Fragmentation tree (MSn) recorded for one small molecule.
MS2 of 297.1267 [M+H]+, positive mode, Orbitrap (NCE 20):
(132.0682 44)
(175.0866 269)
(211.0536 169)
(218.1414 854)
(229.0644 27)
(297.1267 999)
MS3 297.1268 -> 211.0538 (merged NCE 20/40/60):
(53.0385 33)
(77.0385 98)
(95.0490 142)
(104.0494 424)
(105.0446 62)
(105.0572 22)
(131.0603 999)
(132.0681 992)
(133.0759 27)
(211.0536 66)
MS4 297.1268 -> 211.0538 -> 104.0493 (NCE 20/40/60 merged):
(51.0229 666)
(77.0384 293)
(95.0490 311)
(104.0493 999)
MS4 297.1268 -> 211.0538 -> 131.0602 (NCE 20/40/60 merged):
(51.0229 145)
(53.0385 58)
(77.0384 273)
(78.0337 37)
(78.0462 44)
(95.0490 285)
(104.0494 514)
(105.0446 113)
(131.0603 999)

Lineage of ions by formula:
C14H21N2O3S+ -(C5H10O)-> C9H11N2O2S+ -(C2H5NO2S)-> C7H6N+
C14H21N2O3S+ -(C5H10O)-> C9H11N2O2S+ -(CH4O2S)-> C8H7N2+
Q: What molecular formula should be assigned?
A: C14H20N2O3S
Q: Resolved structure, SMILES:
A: c1(C)cccc(C2=NC(C(C)C)CO2)c1NS(C)(=O)=O
